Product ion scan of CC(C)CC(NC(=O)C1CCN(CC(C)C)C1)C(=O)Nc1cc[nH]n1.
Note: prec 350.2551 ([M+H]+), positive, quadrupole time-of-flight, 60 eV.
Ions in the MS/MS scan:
| m/z (Th) | I | ion |
| :-: | :-: | :-: |
| 68.0495 | 19 | C4H6N+ |
| 69.0336 | 19 | C4H5O+ |
| 70.0653 | 93 | C4H8N+ |
| 84.0558 | 24 | C3H6N3+ |
| 84.0813 | 29 | C5H10N+ |
| 86.0965 | 25 | C5H12N+ |
| 98.0603 | 52 | C5H8NO+ |
| 154.1232 | 100 | C9H16NO+ |
